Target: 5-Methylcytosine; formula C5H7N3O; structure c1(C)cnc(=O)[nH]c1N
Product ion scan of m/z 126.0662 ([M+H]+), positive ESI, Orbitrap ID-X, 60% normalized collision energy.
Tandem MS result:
{43.029, 44}
{44.013, 22}
{54.034, 999}
{56.049, 807}
{66.034, 20}
{69.008, 24}
{71.024, 95}
{81.045, 619}
{82.029, 290}
{83.060, 377}
{108.056, 173}
{109.040, 643}
{126.066, 107}
